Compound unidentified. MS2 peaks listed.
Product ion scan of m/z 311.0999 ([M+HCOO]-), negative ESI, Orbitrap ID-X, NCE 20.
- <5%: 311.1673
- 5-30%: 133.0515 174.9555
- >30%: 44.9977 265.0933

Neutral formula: C11H14N4O4
What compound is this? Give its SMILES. Nc1ncnc2c1ccn2C1OC(CO)C(O)C1O
Compound: tubercidin
Where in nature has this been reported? Streptomyces tubercidicus, Plectonema radiosum, Hassallia byssoidea and others
